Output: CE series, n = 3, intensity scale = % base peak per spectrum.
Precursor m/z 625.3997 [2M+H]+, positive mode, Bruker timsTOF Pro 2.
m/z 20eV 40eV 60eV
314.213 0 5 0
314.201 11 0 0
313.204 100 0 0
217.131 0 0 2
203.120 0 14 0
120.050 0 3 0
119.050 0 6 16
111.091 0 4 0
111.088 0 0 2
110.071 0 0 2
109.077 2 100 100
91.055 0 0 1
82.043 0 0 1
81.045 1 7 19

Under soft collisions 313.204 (C18H25N4O+) leads; under hard collisions 109.077 (C6H9N2+) leads.
Q: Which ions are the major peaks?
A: 313.204 C18H25N4O+, 203.120 C12H15N2O+, 119.050 C8H7O+, 109.077 C6H9N2+, 81.045 C4H5N2+
Q: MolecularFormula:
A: C18H24N4O
Q: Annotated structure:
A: CCn1nccc1CN1CCN(C(=O)c2ccc(C)cc2)CC1
